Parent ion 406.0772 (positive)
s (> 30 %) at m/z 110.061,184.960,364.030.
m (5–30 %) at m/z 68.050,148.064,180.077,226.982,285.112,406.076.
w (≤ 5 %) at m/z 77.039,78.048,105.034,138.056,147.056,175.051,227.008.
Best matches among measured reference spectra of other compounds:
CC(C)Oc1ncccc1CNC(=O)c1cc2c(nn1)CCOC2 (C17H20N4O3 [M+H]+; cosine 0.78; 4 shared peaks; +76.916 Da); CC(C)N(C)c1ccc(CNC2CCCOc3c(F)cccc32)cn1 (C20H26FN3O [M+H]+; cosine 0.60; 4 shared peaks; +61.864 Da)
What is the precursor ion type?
[M+H]+
Formula:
C18H20BrN3O3
What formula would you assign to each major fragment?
364.030 C15H15BrN3O3+; 285.112 C15H15N3O3+; 226.982 C8H8BrN2O+; 184.960 C7H6BrO+; 180.077 C8H10N3O2+; 110.061 C6H8NO+; 77.039 C6H5+; 68.050 C4H6N+
Which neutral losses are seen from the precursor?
C3H6 (propene) to 364.030
Peaks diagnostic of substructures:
77.039 = phenyl
What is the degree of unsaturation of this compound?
10
Functional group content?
benzene ring, aryl bromide
Inferred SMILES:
Cc1noc(C)c1Cc1nc(Cc2ccc(OC(C)C)c(Br)c2)no1
Instrument:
Bruker timsTOF Pro 2
Collision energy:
stepped 20/40/60 eV
CCS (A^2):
181.1
